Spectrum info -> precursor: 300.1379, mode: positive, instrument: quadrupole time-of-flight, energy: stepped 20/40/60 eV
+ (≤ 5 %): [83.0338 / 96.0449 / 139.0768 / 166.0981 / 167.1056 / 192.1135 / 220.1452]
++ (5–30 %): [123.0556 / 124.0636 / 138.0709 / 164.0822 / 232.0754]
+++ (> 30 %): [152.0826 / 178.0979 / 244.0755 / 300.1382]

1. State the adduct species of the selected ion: [M+H]+
2. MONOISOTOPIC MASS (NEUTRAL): 299.1304
3. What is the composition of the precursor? C13H22N3O3S+
4. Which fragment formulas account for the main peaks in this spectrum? 244.0755 C9H14N3O3S+; 178.0979 C9H12N3O+; 152.0826 C7H10N3O+
5. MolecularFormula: C13H21N3O3S
6. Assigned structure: CC1(C)CCN(c2nc(C)cc(OC)n2)CCS1(=O)=O
